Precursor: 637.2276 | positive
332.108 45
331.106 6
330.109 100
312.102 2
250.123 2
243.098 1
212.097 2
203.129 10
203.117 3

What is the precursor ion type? [2M+Na]+. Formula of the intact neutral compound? C14H18ClN5O. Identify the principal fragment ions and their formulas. 330.109 C14H18ClN5NaO+; 203.129 C11H15N4+. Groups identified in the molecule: amide; tertiary amine; piperazine; imidazole; aryl chloride. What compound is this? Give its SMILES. CCN1CCN(C(=O)c2cc(Cl)c[nH]2)CC1c1ncc[nH]1. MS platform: Bruker timsTOF Pro 2. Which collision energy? stepped 20/40/60 eV. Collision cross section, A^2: 248.9.
